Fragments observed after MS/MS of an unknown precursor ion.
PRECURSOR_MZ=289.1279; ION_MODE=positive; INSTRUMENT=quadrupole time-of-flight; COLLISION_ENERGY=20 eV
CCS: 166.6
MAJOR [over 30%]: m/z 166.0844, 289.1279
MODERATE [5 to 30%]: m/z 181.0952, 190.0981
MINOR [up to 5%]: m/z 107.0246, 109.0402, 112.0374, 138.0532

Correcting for [M+H]+, the parent compound comes out at 289.1279 - 1.0073 = 288.1206 Da.
Elemental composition C12H15F3N4O (+2.9 ppm, RDBE 6), picked from 31 formulas within 10 ppm.
Explaining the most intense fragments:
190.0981 C10H12N3O+, loss of C2H4F3N
181.0952 C7H12F3N2+, loss of C5H4N2O
166.0844 C7H11F3N+, loss of C5H5N3O
109.0402 C5H5N2O+, loss of C7H11F3N2
The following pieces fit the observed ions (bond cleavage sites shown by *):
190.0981 *CCCC(C*)NC(=O)c1cncnc1
181.0952 *NC1CCCN(CC(F)(F)F)C1
166.0844 *C1CCCN(CC(F)(F)F)C1
109.0402 *C(=O)c1cncnc1
What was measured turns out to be O=C(NC1CCCN(CC(F)(F)F)C1)c1cncnc1, i.e. C12H15F3N4O.
Stereoisomers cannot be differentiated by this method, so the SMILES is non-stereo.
